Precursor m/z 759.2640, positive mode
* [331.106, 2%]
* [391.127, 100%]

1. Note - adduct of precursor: [2M+Na]+
2. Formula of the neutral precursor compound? C20H20N2O5
3. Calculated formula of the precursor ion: C40H40N4NaO10+
4. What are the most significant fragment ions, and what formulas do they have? 391.127 C20H20N2NaO5+
5. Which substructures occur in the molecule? ester, amide, carbamate, benzene ring
6. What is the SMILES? CC(=O)OCCc1cccc(NC(=O)c2cccc(N3CCOC3=O)c2)c1
7. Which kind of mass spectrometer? Bruker timsTOF Pro 2
8. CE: 60 eV
9. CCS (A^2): 255.2
